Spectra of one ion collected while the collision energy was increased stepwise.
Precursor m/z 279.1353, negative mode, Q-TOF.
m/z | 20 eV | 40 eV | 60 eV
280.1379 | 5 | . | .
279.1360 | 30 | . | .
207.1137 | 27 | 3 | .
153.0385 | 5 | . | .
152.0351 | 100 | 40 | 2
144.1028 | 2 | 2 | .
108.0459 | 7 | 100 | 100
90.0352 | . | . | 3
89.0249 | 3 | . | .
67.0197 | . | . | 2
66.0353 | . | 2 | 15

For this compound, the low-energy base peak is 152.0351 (C7H6NO3-) and the high-energy base peak is 108.0459 (C6H6NO-).
ADDUCT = [M-H]-
FRAGMENTS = 207.1137 C11H15N2O2-; 152.0351 C7H6NO3-; 108.0459 C6H6NO-; 66.0353 C4H4N-
FORMULA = C14H20N2O4
SMILES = Cc1ccc(C(=O)OC(C)C(=O)NC(C)(C)C)c(=O)[nH]1
NAME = 1-(tert-butylcarbamoyl)ethyl 6-methyl-2-oxo-1,2-dihydropyridine-3-carboxylate
